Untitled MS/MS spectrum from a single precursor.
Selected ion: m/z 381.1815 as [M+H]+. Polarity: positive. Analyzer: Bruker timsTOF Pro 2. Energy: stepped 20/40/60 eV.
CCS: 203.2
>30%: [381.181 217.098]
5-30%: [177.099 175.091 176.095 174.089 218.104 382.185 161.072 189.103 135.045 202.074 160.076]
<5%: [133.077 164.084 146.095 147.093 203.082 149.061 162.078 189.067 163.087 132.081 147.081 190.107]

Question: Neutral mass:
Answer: 380.1736
Question: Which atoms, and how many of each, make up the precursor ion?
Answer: C22H25N2O4+
Question: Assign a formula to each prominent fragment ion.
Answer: 217.098 C12H13N2O2+; 176.095 C10H12N2O+; 161.072 C9H9N2O+
Question: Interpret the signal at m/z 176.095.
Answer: C10H12N2O+
Question: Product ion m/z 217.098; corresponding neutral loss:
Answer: C10H12O2
Question: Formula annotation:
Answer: C22H24N2O4
Question: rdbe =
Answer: 12
Question: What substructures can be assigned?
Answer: amide, lactam, benzene ring
Question: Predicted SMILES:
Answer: CN1C(=O)CCc2cc(NC(=O)COc3cccc4c3OC(C)(C)C4)ccc21
